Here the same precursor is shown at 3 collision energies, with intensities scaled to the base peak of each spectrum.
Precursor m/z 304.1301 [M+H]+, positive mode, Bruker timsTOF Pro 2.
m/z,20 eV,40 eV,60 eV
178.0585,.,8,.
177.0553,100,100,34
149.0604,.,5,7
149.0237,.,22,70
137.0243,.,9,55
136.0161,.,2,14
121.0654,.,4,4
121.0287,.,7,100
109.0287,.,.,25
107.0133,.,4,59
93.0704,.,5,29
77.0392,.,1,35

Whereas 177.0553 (C10H9O3+) is the most intense fragment under gentle conditions, 121.0287 (C7H5O2+) prevails under harsh ones.
Exercise: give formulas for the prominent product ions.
177.0553 C10H9O3+, 149.0237 C8H5O3+, 137.0243 C7H5O3+, 136.0161 C5H2N3O2+, 121.0287 C7H5O2+, 109.0287 C6H5O2+, 107.0133 C6H3O2+, 93.0704 C7H9+
What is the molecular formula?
C15H17N3O4
2D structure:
Cc1nc(CN(C)C(=O)c2ccc3c(c2)OCCCO3)no1
Which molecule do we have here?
N-methyl-N-[(5-methyl-1,2,4-oxadiazol-3-yl)methyl]-3,4-dihydro-2H-1,5-benzodioxepine-7-carboxamide
